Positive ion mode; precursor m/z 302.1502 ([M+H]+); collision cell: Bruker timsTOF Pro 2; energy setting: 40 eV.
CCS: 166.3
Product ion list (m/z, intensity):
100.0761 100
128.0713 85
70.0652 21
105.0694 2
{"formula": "C16H19N3O3", "smiles": "Cc1ccccc1Cc1noc(CN2CCCC2C(=O)O)n1"}
